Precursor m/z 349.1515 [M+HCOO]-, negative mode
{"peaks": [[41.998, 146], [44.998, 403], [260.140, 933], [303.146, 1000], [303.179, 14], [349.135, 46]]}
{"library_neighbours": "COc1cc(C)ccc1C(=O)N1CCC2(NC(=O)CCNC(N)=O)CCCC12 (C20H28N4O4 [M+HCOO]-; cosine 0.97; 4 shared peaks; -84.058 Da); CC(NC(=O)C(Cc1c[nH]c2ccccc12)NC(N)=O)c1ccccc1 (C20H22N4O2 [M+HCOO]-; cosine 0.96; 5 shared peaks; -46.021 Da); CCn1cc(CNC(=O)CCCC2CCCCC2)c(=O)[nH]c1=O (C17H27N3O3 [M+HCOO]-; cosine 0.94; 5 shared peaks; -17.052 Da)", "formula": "C15H20N4O3", "precursor_ion": "C16H21N4O5-", "fragments": "303.146 C15H19N4O3-; 260.140 C14H18N3O2-; 41.998 CNO-", "neutral_losses": "CH2O2 (formic acid from the adduct) to 303.146", "groups": "amide, lactam, urea, benzene ring", "smiles": "Cc1ccc(N2CCC(NC(=O)C(C)NC(N)=O)C2=O)cc1", "instrument": "Orbitrap ID-X", "collision_energy": "15% (normalized)"}
